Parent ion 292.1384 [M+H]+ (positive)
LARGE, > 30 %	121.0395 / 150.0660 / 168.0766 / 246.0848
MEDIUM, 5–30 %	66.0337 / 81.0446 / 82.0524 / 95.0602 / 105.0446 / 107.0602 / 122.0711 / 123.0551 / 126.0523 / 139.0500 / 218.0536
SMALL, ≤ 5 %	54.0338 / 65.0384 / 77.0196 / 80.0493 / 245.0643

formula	C11H16F3N5O
fragments	246.0848 C10H11F3N3O+, 150.0660 C7H8N3O+, 121.0395 C6H5N2O+
smiles	NCCC(NC(=O)c1n[nH]c2c1CNCC2)C(F)(F)F
instrument	Orbitrap ID-X
collision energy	NCE 60
